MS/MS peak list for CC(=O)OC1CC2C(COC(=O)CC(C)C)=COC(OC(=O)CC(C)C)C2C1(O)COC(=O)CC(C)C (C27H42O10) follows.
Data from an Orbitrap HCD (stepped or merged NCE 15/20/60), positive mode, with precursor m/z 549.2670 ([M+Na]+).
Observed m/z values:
(549.2678 : 2) "C27H42NaO10+",(447.1992 : 100) "C22H32NaO8+",(345.1307 : 11) "C17H22NaO6+",(161.0594 : 12) "C10H9O2+",(151.0752 : 5) "C9H11O2+",(133.0645 : 23) "C9H9O+",(115.0538 : 2),(105.0695 : 75) "C8H9+",(103.0539 : 5),(95.0488 : 3) "C6H7O+",(91.0540 : 4) "C7H7+",(85.0645 : 4) "C5H9O+",(79.0539 : 7) "C6H7+",(57.0697 : 15) "C4H9+"
